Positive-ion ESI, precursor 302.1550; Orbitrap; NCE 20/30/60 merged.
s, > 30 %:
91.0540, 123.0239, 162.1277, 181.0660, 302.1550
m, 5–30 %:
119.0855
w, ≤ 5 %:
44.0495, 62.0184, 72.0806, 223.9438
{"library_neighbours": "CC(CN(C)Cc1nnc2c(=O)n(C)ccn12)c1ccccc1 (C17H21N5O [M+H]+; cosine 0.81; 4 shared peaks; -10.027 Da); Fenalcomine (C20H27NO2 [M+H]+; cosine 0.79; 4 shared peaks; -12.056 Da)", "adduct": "[M+H]+", "candidate_formulas": "C18H20FNO2 (-0.3 ppm), C13H21ClFN5 (+2.6 ppm), C9H23N3O8 (-2.6 ppm), C13H20F5NO (+4.0 ppm), C15H21F2NO3 (-4.1 ppm); 14 CHNOPSFCl formulas within 5 ppm", "formula": "C18H20FNO2", "fragments": "162.1277 C11H16N+, 123.0239 C7H4FO+, 91.0540 C7H7+", "diagnostic_ions": "91.0540 = benzyl/tropylium", "rdbe": "9", "smiles": "CC(CN(C)Cc1ccccc1)OC(=O)c1ccc(F)cc1"}
